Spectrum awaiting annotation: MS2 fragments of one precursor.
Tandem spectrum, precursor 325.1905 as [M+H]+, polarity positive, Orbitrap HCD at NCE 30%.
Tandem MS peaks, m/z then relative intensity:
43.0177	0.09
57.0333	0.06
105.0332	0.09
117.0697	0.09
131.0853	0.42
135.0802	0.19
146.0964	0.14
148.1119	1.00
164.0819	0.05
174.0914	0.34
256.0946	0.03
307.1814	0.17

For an [M+H]+ ion, the uncharged species has mass 325.1905 - 1.0073 = 324.1832 Da.
13 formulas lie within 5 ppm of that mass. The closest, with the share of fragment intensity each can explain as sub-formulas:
C15H25ClN6 +0.9 ppm, 84%
C20H24N2O2 -1.7 ppm, 97%
C13H21FN8O +3.0 ppm, 93%
Alternative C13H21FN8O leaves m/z 307.1814 unexplained; C20H24N2O2 annotates it as C20H23N2O+.
C20H24N2O2 accounts for the largest share of fragment intensity and is selected (-1.7 ppm, RDBE 10).
Sub-formulas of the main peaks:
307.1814 C20H23N2O+, loss of water (H2O)
174.0914 C11H12NO+, loss of C9H13NO
148.1119 C10H14N+, loss of C10H11NO2
146.0964 C10H12N+, loss of C10H13NO2
135.0802 C9H11O+, loss of C11H14N2O
131.0853 C10H11+, loss of C10H14N2O2
117.0697 C9H9+, loss of C11H16N2O2
105.0332 C7H5O+, loss of C13H20N2O
43.0177 C2H3O+, loss of C18H22N2O
For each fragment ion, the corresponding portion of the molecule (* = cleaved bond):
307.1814 *C(C)c1ccc(CNC(=O)N2CCC(c3ccccc3)C2)cc1
174.0914 *C(=O)N1CCC(c2ccccc2)C1
148.1119 *N1CCC(c2ccccc2)C1
146.0964 *N1CCC(c2ccccc2)C1
It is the C20H24N2O2 compound drawn as CC(O)c1ccc(CNC(=O)N2CCC(c3ccccc3)C2)cc1.
